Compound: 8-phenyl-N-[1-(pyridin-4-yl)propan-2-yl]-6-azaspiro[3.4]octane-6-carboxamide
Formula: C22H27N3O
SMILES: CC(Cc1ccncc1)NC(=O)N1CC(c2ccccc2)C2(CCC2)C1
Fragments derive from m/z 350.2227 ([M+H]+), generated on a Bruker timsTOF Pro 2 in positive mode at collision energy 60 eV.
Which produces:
| m/z | rel. int. | ion |
|---|---|---|
| 77.0395 | 3 | C6H5+ |
| 91.0550 | 18 | C7H7+ |
| 92.0504 | 3 | C6H6N+ |
| 93.0579 | 7 | C6H7N+ |
| 93.0705 | 3 | C7H9+ |
| 94.0658 | 12 | C6H8N+ |
| 103.0547 | 3 | C8H7+ |
| 117.0702 | 2 | C9H9+ |
| 118.0658 | 10 | C8H8N+ |
| 120.0812 | 100 | C8H10N+ |
| 129.0702 | 9 | C10H9+ |
